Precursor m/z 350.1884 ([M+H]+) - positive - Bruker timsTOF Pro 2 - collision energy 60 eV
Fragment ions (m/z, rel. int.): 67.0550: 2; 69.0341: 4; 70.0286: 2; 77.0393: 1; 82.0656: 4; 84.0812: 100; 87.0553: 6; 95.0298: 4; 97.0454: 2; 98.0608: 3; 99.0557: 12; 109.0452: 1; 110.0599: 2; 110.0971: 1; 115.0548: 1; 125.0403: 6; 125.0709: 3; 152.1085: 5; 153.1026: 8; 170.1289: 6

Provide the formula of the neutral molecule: C18H24FN3O3
Elucidated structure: O=C(CCCOc1ccc(F)cc1)N1CCCC(N2CCNC2=O)C1
